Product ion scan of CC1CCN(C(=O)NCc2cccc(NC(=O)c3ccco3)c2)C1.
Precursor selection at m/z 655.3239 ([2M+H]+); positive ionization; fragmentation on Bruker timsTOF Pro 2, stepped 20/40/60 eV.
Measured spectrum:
> 30 % at m/z 328.1666 [C18H22N3O3+].
5–30 % at m/z 86.0969 [C5H12N+], 200.0718 [C12H10NO2+], 285.1590.
≤ 5 % at m/z 112.0761 [C6H10NO+], 132.0449 [C8H6NO+], 172.0763 [C11H10NO+].
